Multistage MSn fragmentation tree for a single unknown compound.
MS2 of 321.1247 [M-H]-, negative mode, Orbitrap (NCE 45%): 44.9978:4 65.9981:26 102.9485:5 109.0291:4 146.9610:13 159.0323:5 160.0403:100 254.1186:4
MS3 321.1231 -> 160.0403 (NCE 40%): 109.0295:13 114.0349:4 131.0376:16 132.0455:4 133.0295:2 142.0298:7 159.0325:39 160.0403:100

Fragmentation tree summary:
C19H17N2O3- -(C10H11NO)-> C9H6NO2-
Q: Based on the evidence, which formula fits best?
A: C19H18N2O3
Q: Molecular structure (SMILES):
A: N#CC(=Cc1ccc(O)c(O)c1)C(=O)NCCCc1ccccc1
Q: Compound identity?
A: TYRPHOSTIN AG 555
